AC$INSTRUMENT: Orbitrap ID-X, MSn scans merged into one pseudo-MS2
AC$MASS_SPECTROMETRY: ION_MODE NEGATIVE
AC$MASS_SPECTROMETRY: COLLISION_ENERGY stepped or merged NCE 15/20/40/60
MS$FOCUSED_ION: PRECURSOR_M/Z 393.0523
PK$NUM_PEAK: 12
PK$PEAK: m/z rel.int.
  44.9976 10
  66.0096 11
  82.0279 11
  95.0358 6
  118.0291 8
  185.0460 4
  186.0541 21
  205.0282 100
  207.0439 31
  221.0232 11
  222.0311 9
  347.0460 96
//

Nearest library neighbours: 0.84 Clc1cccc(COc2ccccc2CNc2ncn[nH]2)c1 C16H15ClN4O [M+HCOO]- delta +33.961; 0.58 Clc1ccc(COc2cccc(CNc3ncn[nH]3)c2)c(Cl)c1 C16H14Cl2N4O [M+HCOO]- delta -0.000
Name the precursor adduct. [M+HCOO]-
Candidate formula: C16H14Cl2N4O
Which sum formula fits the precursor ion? C17H15Cl2N4O3-
Peak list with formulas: 347.0460 C16H13Cl2N4O-; 221.0232 C9H6ClN4O-; 207.0439 C9H8ClN4-; 205.0282 C9H6ClN4-; 186.0541 C9H6N4O-; 95.0358 C3H3N4-; 82.0279 C2H2N4-; 66.0096 C2N3-
From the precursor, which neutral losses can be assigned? CH2O2 (formic acid from the adduct) to 347.0460
Unsaturation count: 11
Top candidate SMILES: Clc1ccc(OCc2ccccc2Cl)c(CNc2ncn[nH]2)c1
Name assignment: N-{5-chloro-2-[(2-chlorobenzyl)oxy]benzyl}-1H-1,2,4-triazol-3-amine
